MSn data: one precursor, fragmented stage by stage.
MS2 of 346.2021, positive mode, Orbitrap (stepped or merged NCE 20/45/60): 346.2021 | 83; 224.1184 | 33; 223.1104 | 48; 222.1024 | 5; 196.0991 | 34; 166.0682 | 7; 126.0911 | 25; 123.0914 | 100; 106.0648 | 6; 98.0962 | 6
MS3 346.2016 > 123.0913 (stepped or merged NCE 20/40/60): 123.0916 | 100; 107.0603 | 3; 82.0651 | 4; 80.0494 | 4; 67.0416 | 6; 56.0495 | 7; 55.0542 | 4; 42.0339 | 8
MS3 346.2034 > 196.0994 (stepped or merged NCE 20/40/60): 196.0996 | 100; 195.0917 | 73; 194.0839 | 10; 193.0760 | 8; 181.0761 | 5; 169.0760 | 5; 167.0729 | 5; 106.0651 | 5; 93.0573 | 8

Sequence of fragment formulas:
C21H24N5+ -(C14H13N3)-> C7H11N2+
C21H24N5+ -(C8H12N3)-> C13H12N2+
1. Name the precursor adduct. [M+H]+
2. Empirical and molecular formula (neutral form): C21H23N5
3. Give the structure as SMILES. Cc1cccn2cc(-c3ccc(NC(C)c4cc(C)n(C)n4)cc3)nc12
